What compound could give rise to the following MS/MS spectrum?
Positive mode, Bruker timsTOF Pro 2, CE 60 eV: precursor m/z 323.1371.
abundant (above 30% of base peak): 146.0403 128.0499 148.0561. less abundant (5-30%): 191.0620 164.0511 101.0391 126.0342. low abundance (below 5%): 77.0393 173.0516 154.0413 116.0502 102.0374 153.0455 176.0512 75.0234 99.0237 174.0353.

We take [M+H]+, so the intact neutral weighs 323.1371 - 1.0073 = 322.1298 Da.
48 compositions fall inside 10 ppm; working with C17H17F3N2O (+1.6 ppm; RDBE 9).
How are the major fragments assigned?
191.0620 C10H8FN2O+, loss of C7H10F2
148.0561 C9H7FN+, loss of C8H11F2NO
146.0403 C9H5FN+, loss of C8H13F2NO
128.0499 C9H6N+, loss of C8H12F3NO
126.0342 C9H4N+, loss of C8H14F3NO
These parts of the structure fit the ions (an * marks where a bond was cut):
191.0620 *NC(=O)c1cnc2c(F)cccc2c1
148.0561 *c1cnc2c(F)cccc2c1
146.0403 *c1cnc2c(F)cccc2c1
128.0499 *c1cnc2c(*)cccc2c1
The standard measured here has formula C17H17F3N2O and structure c1(C(=O)NC2(C(F)F)CCCCC2)cnc2c(F)cccc2c1.
